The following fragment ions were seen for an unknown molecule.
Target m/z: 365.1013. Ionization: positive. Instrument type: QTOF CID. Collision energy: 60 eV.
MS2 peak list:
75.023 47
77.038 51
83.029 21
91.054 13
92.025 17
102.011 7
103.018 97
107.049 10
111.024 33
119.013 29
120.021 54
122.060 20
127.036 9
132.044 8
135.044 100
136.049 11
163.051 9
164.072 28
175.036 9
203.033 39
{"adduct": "[M+H]+", "formula": "C16H17ClN4O4", "smiles": "CNC(=O)CN(C)c1cnn(-c2ccc(C(=O)OC)cc2)c(=O)c1Cl"}
